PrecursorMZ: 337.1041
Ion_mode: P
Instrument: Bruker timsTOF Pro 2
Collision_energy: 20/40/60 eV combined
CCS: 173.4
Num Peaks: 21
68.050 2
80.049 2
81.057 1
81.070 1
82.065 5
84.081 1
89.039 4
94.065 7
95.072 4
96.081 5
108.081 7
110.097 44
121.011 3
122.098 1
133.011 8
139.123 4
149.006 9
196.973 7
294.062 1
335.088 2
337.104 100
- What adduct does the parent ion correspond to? [M+H]+
- Which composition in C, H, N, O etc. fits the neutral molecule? C16H20N2O2S2
- What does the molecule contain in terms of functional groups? tertiary amine, sulfonamide, benzene ring, piperidine, pyrrolidine, thiophene
- Propose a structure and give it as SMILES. CN1CCC2CN(S(=O)(=O)c3csc4ccccc34)CC2C1
